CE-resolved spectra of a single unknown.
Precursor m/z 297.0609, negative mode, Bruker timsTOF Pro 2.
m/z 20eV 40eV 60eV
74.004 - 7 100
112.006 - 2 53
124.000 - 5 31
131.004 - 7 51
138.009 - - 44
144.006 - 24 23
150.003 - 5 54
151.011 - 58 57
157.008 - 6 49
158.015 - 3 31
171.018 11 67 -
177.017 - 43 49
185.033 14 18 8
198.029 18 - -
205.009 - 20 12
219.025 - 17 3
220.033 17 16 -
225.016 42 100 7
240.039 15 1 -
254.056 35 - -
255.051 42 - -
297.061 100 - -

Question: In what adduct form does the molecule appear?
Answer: [M-H]-
Question: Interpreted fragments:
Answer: 255.051 C10H6F3N4O-; 254.056 C11H7F3N3O-; 240.039 C10H5F3N3O-; 220.033 C10H4F2N3O-; 198.029 C8H3F3N3-; 185.033 C8H4F3N2-; 171.018 C7H2F3N2-; 158.015 C8HFN3-
Question: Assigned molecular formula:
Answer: C12H9F3N4O2
Question: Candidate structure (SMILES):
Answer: CN1C(=O)CN(c2ccc(C(F)(F)F)c(C#N)n2)CC1=O
Question: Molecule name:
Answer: 6-(4-methyl-3,5-dioxopiperazin-1-yl)-3-(trifluoromethyl)pyridine-2-carbonitrile
